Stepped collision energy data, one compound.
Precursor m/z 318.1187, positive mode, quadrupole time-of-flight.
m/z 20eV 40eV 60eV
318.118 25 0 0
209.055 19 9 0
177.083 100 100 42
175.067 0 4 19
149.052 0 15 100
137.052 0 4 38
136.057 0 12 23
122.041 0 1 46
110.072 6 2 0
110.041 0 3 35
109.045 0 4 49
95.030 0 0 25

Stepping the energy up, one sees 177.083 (C10H10FN2+) lose its lead to 149.052 (C8H6FN2+).
Question: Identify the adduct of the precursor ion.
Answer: [M+H]+
Question: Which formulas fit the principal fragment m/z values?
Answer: 209.055 C10H10FN2S+, 177.083 C10H10FN2+, 175.067 C10H8FN2+, 149.052 C8H6FN2+, 137.052 C7H6FN2+, 109.045 C7H6F+
Question: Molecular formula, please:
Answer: C15H16FN5S
Question: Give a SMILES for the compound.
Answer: CCn1c(CSc2nncn2C2CC2)nc2cc(F)ccc21
